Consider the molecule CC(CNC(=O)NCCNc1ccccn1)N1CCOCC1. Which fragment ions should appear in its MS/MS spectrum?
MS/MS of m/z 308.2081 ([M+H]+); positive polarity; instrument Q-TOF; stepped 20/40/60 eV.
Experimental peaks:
pk 70.065 0.03; pk 78.034 0.16; pk 84.045 0.03; pk 88.076 0.08; pk 94.066 0.06; pk 104.050 0.02; pk 119.061 0.03; pk 121.077 0.89; pk 127.087 0.04; pk 128.107 0.22; pk 138.103 0.34; pk 145.134 0.13; pk 164.082 0.75; pk 171.113 1.00; pk 221.141 0.04; pk 308.208 0.19
